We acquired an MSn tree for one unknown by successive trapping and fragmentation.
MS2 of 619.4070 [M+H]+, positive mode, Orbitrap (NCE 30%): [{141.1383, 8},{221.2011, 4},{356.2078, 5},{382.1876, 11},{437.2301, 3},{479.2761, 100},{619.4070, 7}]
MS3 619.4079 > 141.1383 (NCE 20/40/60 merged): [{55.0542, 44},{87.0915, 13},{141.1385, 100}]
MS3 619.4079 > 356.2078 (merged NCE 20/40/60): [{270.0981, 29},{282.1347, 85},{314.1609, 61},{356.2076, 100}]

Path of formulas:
C34H51N8O3+ -(C26H34N6O3)-> C8H17N2+
C34H51N8O3+ -(C15H25N3O)-> C19H26N5O2+
FORMULA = C34H50N8O3
SMILES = CCC1C(=O)N(C)c2cnc(Nc3ccc(C(=O)NC4CCC(N5CCN(CC6CC6)CC5)CC4)cc3OC)nc2N1C(C)C
NAME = Volasertib
